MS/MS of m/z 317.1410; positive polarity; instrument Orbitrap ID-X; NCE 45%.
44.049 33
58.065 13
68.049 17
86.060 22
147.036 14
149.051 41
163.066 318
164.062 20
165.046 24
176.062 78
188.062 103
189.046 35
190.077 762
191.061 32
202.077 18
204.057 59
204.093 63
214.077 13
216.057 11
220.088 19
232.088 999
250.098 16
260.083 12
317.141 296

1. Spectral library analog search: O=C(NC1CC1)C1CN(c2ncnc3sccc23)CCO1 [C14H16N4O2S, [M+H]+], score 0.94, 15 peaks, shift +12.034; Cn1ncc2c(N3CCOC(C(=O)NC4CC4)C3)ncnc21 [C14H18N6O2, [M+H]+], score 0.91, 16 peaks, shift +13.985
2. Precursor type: [M+H]+
3. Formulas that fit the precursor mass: C16H17FN4O2 (+0.5 ppm), C13H26F2O2S2 (-1.6 ppm), C11H18ClFN8 (+3.2 ppm); 22 CHNOPSFCl formulas within 5 ppm
4. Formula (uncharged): C16H17FN4O2
5. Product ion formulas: 232.088 C12H11FN3O+; 204.093 C11H11FN3+; 190.077 C10H9FN3+; 188.062 C10H7FN3+; 176.062 C9H7FN3+
6. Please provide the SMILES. O=C(NC1CC1)C1CN(c2ncnc3ccc(F)cc23)CCO1
7. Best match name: N-cyclopropyl-4-(6-fluoroquinazolin-4-yl)morpholine-2-carboxamide
